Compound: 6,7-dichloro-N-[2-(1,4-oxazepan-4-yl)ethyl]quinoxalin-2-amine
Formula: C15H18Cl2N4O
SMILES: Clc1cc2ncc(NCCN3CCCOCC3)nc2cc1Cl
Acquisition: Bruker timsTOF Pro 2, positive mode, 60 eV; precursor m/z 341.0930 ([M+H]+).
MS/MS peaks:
# Mass Abundance Annotation
196.967 100 C8H3Cl2N2+
212.999 34
197.965 27
240.010 27 C10H8Cl2N3+
178.030 20
169.957 20
100.077 17 C5H10NO+
133.980 14
86.097 10 C5H12N+
128.108 9 C7H14NO+
70.065 6 C4H8N+
84.081 6 C5H10N+
